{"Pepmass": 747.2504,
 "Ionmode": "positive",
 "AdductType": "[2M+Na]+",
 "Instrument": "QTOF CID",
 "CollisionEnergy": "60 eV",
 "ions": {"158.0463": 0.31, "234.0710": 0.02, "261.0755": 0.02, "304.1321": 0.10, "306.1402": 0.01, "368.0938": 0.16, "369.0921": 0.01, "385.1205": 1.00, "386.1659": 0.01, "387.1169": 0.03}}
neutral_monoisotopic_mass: 362.1300. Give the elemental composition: C18H22N2O4S. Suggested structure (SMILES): COc1cc(C)c(C(C)C)cc1S(=O)(=O)Nc1ccccc1C(N)=O.
